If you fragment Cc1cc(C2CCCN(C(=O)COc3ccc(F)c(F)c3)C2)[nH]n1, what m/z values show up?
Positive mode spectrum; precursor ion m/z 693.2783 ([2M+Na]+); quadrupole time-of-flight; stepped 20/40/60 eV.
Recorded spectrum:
126.0653; 116 / 358.1333; 999 C17H19F2N3NaO2+
